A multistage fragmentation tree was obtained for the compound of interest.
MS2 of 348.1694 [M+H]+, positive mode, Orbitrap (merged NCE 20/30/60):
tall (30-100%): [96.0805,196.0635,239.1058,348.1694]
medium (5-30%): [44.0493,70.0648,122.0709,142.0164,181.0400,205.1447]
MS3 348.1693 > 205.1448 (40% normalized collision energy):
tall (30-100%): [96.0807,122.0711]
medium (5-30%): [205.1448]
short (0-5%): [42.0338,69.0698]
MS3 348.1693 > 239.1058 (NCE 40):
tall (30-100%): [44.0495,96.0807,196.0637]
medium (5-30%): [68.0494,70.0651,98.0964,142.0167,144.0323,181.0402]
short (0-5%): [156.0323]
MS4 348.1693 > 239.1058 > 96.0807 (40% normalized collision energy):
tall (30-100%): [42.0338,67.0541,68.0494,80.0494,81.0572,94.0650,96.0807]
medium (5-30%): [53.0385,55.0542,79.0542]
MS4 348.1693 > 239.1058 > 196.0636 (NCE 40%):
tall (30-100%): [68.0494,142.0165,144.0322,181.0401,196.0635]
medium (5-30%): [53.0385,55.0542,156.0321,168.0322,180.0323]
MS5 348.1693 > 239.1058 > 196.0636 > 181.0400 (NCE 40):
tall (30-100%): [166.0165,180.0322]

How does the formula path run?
C16H23ClN7+ -(C5H6ClN3)-> C11H17N4+
C16H23ClN7+ -(C5H7N3)-> C11H16ClN4+ -(C5H6ClN3)-> C6H10N+
C16H23ClN7+ -(C5H7N3)-> C11H16ClN4+ -(C2H5N)-> C9H11ClN3+ -(CH3)-> C8H8ClN3+
Formula	C16H22ClN7
Smiles	CN(c1ncc(Cl)cn1)C1CCN(Cc2nnc3n2CCC3)CC1
